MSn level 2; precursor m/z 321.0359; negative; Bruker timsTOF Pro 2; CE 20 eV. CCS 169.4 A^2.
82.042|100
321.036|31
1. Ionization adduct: [M-H]-
2. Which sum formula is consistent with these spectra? C13H15BrN4O
3. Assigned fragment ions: 82.042 C3H4N3-
4. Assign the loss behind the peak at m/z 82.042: C10H10BrNO
5. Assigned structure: Cc1ccc(Br)cc1C(=O)NCCn1cnnc1C
